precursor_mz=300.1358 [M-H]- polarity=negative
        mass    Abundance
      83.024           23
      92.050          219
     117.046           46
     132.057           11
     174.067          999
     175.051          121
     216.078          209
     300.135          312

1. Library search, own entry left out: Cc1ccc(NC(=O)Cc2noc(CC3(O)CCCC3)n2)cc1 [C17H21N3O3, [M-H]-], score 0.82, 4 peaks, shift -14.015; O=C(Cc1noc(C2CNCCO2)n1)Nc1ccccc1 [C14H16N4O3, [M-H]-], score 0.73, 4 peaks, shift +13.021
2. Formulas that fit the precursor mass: C16H19N3O3 (+1.4 ppm), C11H22F3N3OS (-1.6 ppm), C13H26ClF2NS (-3.9 ppm), C16H19F4N (-7.6 ppm), C9H24FN5OS2 (+8.1 ppm); 31 CHNOPSFCl formulas within 10 ppm
3. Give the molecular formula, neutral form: C16H19N3O3
4. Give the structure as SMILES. O=C(Cc1noc(CC2(O)CCCC2)n1)Nc1ccccc1
5. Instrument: Bruker timsTOF Pro 2
6. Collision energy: stepped 20/40/60 eV
